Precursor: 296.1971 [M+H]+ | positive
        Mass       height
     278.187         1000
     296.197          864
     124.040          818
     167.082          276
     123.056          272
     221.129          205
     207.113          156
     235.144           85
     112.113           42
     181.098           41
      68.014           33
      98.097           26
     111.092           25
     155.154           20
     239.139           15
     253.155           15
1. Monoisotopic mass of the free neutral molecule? 295.1896
2. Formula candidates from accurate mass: C15H25N3O3 (+0.8 ppm), C12H26FN3O4 (-3.1 ppm), C8H22FN9O2 (+6.0 ppm); 14 CHNOPSFCl formulas within 10 ppm
3. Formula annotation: C15H25N3O3
4. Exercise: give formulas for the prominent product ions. 278.187 C15H24N3O2+; 221.129 C12H17N2O2+; 167.082 C8H11N2O2+; 124.040 C6H6NO2+; 123.056 C6H7N2O+
5. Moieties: amide; alcohol; tertiary amine; piperazine
6. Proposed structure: CCc1ocnc1C(=O)N1CCN(CC(C)(C)O)CC1C
7. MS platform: Bruker timsTOF Pro 2
8. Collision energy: stepped 20/40/60 eV
9. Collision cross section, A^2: 173.7
